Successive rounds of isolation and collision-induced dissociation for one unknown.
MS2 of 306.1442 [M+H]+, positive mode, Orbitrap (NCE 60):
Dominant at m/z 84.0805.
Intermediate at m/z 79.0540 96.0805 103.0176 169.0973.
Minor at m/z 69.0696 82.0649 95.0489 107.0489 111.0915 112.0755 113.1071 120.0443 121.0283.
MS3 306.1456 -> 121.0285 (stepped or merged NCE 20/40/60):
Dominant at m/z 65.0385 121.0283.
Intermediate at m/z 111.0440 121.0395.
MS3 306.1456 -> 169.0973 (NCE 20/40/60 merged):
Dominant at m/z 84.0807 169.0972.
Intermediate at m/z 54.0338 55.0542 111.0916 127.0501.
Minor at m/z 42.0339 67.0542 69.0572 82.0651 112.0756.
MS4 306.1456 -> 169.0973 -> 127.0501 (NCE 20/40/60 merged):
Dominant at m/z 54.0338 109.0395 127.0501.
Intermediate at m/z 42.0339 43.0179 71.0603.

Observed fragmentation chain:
C15H20N3O4+ -(C8H15N3O2)-> C7H5O2+
C15H20N3O4+ -(C7H7NO2)-> C8H13N2O2+ -(C3H6)-> C5H7N2O2+
{"formula": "C15H19N3O4", "smiles": "CC1CCNC(=O)C1NC(=O)COc1ccc(C(N)=O)cc1"}
